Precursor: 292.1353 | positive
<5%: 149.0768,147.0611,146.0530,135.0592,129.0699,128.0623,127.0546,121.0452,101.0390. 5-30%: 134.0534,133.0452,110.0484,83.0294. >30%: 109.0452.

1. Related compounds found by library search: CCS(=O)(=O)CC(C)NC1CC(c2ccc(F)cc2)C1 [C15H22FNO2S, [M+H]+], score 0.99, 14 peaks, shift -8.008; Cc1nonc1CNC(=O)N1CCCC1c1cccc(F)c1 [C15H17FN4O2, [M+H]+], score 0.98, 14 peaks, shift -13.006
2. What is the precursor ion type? [M+H]+
3. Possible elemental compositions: C16H18FNO3 (+3.3 ppm), C10H20F3NO5 (-4.6 ppm), C14H15F2N5 (-5.2 ppm), C11H19ClFN5O (+6.2 ppm), C10H19FN5O2P (+6.8 ppm); 22 CHNOPSFCl formulas within 10 ppm
4. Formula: C16H18FNO3
5. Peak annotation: 134.0534 C9H7F+; 133.0452 C9H6F+; 109.0452 C7H6F+
6. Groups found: carboxylic acid, amide, benzene ring, pyrrolidine, aryl fluoride
7. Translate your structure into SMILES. O=C(O)C1CCN(C(=O)C2(Cc3ccccc3F)CC2)C1
8. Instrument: Bruker timsTOF Pro 2
9. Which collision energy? 60 eV
10. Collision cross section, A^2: 161.1
